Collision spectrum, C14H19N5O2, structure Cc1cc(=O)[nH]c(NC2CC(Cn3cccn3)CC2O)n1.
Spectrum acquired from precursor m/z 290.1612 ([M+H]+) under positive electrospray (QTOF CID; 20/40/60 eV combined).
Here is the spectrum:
       M/Z        int        Ion
================================
   69.0453         12    C3H5N2+
   77.0388         22      C6H5+
   79.0544         21      C6H7+
  108.0562          7    C5H6N3+
  109.0404         12   C5H5N2O+
  122.0611         11    C7H8NO+
  126.0672         50   C5H8N3O+
  165.1034          6  C9H13N2O+
  204.1144         15 C11H14N3O+
  222.1240         30 C11H16N3O2+
  272.1511         32 C14H18N5O+
  290.1623        100 C14H20N5O2+
